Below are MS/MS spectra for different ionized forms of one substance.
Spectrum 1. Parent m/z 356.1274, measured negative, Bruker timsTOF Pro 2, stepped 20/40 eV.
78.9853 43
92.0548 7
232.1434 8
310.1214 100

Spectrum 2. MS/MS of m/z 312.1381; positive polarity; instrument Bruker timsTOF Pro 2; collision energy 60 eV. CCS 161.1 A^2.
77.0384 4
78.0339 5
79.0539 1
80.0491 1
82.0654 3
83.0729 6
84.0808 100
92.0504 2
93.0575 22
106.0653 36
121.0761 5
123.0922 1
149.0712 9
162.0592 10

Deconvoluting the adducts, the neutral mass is 311.1292 from 356.1274 as [M+HCOO]-; 311.1308 from 312.1381 as [M+H]+.
Elemental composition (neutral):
C14H21N3O3S
MS2 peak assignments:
from the [M+H]+ precursor, 162.0592 C6H12NO2S+; 149.0712 C8H9N2O+; 106.0653 C7H8N+; 93.0575 C6H7N+; 84.0808 C5H10N+
Any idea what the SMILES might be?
CS(=O)(=O)N1CCCCC1C(=O)NCCc1cccnc1
